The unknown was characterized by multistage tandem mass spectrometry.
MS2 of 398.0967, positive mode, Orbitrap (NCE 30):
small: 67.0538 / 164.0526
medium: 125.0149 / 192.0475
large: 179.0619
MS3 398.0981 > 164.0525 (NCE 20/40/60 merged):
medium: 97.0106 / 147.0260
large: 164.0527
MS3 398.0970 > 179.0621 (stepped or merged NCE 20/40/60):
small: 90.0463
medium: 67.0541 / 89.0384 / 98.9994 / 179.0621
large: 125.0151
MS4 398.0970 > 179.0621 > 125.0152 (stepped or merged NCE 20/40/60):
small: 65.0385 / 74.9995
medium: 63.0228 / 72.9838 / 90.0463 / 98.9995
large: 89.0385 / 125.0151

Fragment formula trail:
C22H21ClNO2S+ -(C13H11ClO2)-> C9H10NS+
C22H21ClNO2S+ -(C11H9NO2S)-> C11H12Cl+ -(C4H6)-> C7H6Cl+
- Precursor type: [M+H-H2O]+
- Deduce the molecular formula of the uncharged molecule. C22H22ClNO3S
- Give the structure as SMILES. O=C(NCC(O)(c1ccsc1)c1ccco1)C1(c2ccc(Cl)cc2)CCCC1
